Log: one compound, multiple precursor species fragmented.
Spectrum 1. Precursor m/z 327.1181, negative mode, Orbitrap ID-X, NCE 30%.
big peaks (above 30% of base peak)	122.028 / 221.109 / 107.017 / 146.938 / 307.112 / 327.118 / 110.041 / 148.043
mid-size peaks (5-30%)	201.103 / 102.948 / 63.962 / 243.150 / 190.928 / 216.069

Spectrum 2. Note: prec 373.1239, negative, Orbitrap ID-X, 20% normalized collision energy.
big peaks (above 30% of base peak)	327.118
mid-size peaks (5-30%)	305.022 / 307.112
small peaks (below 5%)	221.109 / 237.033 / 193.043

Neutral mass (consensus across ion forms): 328.1254 from 327.1181 as [M-H]-; 328.1257 from 373.1239 as [M+HCOO]-
Question: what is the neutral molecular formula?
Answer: C15H21FN2O3S
Question: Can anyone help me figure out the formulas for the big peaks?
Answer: from the [M-H]- precursor, 307.112 C15H19N2O3S-; 221.109 C12H14FN2O-; 122.028 C3H8NO2S-; 110.041 C6H5FN-; 107.017 C3H7O2S-
Question: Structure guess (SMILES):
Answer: c1cccc(F)c1NC(=O)C1CCN(S(=O)(=O)CCC)CC1
Question: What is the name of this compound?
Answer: N-(2-fluorophenyl)-1-(propylsulfonyl)-4-piperidinecarboxamide
